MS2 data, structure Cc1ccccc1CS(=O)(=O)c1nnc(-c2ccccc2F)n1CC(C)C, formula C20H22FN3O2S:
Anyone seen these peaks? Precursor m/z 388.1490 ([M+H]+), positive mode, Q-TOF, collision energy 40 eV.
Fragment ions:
m/z 268.125 (46) | 176.063 (40) (C9H7FN3+) | 122.041 (23) | 105.070 (100) (C8H9+) | 79.055 (4) | 77.039 (4).
Collision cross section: 183.2
